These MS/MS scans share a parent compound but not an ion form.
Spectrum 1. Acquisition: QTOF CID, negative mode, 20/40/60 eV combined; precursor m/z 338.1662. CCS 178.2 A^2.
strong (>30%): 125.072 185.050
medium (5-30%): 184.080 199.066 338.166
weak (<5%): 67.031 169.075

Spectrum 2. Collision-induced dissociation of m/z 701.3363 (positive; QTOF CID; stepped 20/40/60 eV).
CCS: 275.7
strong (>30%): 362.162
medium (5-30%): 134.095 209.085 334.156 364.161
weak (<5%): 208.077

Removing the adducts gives 339.1735 from 338.1662 as [M-H]-, 339.1735 from 701.3363 as [2M+Na]+.
FORMULA	C15H25N5O2S
FRAGMENTS	from the [2M+Na]+ precursor, 362.162 C15H25N5NaO2S+; 134.095 C7H13NNa+
SMILES	C(Sc1nnnn1C1CCOCC1)C(=O)NC1CCC(C)CC1
